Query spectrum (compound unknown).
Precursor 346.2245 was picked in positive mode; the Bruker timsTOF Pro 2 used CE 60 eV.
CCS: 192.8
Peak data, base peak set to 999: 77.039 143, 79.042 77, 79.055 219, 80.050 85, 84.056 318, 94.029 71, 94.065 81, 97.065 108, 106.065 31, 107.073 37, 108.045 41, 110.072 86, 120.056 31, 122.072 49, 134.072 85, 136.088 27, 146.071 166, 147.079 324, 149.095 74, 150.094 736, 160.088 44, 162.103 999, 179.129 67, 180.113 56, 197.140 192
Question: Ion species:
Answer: [M+H]+
Question: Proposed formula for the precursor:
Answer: C18H28N5O2+
Question: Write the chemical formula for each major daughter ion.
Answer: 162.103 C9H12N3+; 150.094 C9H12NO+; 84.056 C3H6N3+
Question: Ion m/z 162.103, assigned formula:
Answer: C9H12N3+
Question: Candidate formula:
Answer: C18H27N5O2
Question: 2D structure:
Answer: CC(C)Cc1c[nH]c(C(=O)NCC2CC(c3nncn3C)CC2O)c1
